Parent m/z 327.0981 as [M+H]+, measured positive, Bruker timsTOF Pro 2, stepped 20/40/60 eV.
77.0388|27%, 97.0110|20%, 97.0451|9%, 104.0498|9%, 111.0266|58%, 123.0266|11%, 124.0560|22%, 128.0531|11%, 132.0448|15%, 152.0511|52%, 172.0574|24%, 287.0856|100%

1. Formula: C15H16F2N2O2S
2. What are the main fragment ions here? 287.0856 C15H15N2O2S+; 152.0511 C8H7FNO+; 111.0266 C6H7S+
3. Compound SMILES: O=C(CNc1ccccc1OC(F)F)NCCc1cccs1
4. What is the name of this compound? 2-{[2-(difluoromethoxy)phenyl]amino}-N-[2-(thiophen-2-yl)ethyl]acetamide
